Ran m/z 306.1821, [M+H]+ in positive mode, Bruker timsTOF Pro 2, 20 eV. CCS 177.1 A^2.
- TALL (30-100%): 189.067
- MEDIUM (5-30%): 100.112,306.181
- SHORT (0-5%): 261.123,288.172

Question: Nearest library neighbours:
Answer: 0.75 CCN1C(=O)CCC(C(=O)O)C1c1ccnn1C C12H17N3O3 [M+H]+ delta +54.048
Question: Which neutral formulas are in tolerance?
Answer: C9H23N9OS (+0.6 ppm), C13H24FN3O4 (-0.9 ppm), C16H23N3O3 (+2.9 ppm), C10H24N7O2P (+6.3 ppm), C13H27N3O3S (-8.2 ppm); 16 CHNOPSFCl formulas within 10 ppm
Question: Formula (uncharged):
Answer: C16H23N3O3
Question: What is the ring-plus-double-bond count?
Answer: 7
Question: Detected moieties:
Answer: amide; alcohol; benzene ring; imidazole
Question: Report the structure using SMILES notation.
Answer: CCC(O)CN(CC)C(=O)c1ccc2c(c1)[nH]c(=O)n2CC
